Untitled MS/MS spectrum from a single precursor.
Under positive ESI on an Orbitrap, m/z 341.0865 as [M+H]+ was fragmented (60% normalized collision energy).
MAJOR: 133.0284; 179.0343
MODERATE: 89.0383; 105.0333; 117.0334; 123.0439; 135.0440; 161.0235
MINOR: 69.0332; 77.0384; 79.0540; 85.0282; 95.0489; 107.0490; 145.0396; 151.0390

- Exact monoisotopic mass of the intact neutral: 340.0794
- What's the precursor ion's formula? C15H17O9+
- Which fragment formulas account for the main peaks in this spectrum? 179.0343 C9H7O4+, 135.0440 C8H7O2+, 133.0284 C8H5O2+
- Assignment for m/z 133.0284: C8H5O2+
- What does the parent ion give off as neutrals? C6H10O5 (an anhydrohexose) to 179.0343
- Signature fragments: 77.0384 = phenyl
- What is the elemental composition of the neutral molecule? C15H16O9
- RDBE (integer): 8
- What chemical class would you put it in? Phenylpropanoids and polyketides > Coumarins and derivatives > Coumarin glycosides
- How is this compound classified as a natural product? Shikimates and Phenylpropanoids; Coumarins
- Anyone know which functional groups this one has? phenol; alcohol; glycoside; benzene ring
- Record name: Daphnetin-8-glucoside
- Putative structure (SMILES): O=c1ccc2ccc(O)c(OC3OC(CO)C(O)C(O)C3O)c2o1
- Most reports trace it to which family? Thymelaeaceae
